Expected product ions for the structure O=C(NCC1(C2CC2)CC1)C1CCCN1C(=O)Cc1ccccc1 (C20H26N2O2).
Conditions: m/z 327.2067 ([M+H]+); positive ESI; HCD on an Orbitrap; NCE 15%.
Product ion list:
327.206	8
216.102	60
209.165	3
197.128	2
188.107	100
131.082	4
95.085	2
70.065	46
